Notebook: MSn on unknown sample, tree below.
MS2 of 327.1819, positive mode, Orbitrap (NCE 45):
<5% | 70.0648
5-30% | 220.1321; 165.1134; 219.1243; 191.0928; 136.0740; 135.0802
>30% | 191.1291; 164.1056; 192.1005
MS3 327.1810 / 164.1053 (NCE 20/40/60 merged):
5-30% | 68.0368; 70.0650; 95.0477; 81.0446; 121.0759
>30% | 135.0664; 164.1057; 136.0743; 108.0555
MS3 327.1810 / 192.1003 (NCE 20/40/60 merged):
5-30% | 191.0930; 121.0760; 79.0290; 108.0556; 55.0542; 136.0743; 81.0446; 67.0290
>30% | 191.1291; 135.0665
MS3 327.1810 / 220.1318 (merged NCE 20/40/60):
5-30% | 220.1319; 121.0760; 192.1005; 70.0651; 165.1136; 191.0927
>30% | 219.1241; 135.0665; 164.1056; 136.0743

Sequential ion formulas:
C18H23N4O2+, minus C10H11O2 gives C8H12N4+
C18H23N4O2+, minus C9H11O gives C9H12N4O+
C18H23N4O2+, minus C7H7O gives C11H16N4O+
Q: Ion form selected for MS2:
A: [M+H]+
Q: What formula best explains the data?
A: C18H22N4O2
Q: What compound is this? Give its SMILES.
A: Cc1cccc(OC(C)C(=O)Nc2cc(N3CCCC3)ncn2)c1
